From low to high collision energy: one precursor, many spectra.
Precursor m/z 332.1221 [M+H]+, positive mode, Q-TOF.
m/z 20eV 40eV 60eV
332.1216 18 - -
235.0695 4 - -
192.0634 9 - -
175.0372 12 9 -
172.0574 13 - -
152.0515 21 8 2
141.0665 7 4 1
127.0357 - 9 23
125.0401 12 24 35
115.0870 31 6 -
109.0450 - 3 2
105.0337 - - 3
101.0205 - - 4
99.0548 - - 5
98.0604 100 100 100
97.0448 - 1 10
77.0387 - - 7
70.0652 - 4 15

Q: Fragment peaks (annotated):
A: 175.0372 C8H6F3O+; 172.0574 C8H8F2NO+; 127.0357 C7H5F2+; 125.0401 C7H6FO+; 115.0870 C5H11N2O+; 98.0604 C5H8NO+; 97.0448 C6H6F+; 70.0652 C4H8N+
Q: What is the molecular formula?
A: C14H16F3N3O3
Q: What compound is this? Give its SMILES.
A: c1(OC(F)F)ccc(F)cc1CNC(=O)NC1CC(=O)N(C)C1
Q: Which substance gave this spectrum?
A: 1-{[2-(difluoromethoxy)-5-fluorophenyl]methyl}-3-[(3S)-1-methyl-5-oxopyrrolidin-3-yl]urea
